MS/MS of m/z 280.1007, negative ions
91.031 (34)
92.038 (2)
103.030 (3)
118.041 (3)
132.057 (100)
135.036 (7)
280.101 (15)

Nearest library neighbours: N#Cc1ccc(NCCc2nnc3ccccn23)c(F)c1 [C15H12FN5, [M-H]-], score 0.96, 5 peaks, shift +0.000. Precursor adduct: [M-H]-. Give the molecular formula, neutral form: C15H12FN5. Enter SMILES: N#Cc1c(F)cccc1NCCc1nnc2ccccn12. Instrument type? Bruker timsTOF Pro 2. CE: 20/40/60 eV combined. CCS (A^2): 160.8.
